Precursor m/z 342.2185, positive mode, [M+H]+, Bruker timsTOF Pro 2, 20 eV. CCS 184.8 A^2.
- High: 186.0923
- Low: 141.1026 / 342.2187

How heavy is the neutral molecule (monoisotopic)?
341.2103
Possible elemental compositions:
C12H29ClFN7O (+1.8 ppm), C11H29FN7O2P (+2.3 ppm), C20H27N3O2 (+2.6 ppm); 29 CHNOPSFCl formulas within 10 ppm
Determine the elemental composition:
C20H27N3O2
Main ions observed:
186.0923 C12H12NO+
In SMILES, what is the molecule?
CCCn1c(C(=O)N(C)CC2CCN(C(C)=O)C2)cc2ccccc21
